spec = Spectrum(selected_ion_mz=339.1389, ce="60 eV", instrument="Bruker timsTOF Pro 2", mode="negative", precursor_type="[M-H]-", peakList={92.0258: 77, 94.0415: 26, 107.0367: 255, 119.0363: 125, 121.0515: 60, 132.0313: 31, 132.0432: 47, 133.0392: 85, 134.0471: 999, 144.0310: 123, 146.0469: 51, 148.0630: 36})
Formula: C14H18F2N6O2
Smiles: Nc1ncnc2c1ncn2CC(=O)NC(CCO)C1CC(F)(F)C1
